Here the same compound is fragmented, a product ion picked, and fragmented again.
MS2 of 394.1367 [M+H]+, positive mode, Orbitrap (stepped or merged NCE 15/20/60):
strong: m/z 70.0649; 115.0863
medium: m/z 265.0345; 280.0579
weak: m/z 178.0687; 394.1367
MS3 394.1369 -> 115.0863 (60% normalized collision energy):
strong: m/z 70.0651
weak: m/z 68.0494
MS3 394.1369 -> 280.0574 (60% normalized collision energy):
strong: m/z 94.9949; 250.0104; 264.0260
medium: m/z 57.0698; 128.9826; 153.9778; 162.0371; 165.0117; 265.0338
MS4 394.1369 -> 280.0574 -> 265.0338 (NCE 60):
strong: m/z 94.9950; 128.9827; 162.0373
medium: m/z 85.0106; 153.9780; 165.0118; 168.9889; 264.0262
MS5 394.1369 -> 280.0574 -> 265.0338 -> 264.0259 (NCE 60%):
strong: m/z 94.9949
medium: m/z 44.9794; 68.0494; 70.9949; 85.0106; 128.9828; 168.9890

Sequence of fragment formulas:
C17H24N5O2S2+ -(C12H13N3OS2)-> C5H11N2O+
C17H24N5O2S2+ -(C5H10N2O)-> C12H14N3OS2+ -(CH3)-> C11H11N3OS2+ -(H)-> C11H10N3OS2+
Formula: C17H23N5O2S2
Smiles: Cc1nc(NC(=O)N2CCCC2C(N)=O)sc1-c1csc(C(C)(C)C)n1
Name: A66
